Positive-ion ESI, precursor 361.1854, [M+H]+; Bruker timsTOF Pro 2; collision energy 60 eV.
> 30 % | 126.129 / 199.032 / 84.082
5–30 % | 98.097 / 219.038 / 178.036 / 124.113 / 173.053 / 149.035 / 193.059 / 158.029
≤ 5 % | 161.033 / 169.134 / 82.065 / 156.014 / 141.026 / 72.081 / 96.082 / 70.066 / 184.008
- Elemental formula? C16H23F3N4O2
- Annotation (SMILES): CCCN1CCC(NC(=O)Nc2cnc(C(F)(F)F)cc2OC)CC1
